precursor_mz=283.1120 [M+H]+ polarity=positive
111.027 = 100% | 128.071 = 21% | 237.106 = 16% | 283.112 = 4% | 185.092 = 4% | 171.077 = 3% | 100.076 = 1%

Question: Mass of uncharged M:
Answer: 282.1038
Question: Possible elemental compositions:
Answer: C10H19FN2O4S (-0.8 ppm), C13H18N2O3S (+3.2 ppm), C11H20F2N2S2 (+4.0 ppm); 31 CHNOPSFCl formulas within 10 ppm
Question: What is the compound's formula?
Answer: C13H18N2O3S
Question: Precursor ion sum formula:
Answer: C13H19N2O3S+
Question: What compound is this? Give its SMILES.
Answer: C(=O)(CN1CCCC1C(=O)O)NCc1sccc1C
Question: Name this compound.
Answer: 1-({[(3-methylthiophen-2-yl)methyl]carbamoyl}methyl)pyrrolidine-2-carboxylic acid
Question: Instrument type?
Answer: Bruker timsTOF Pro 2
Question: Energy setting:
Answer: 20 eV
Question: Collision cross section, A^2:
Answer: 168.4
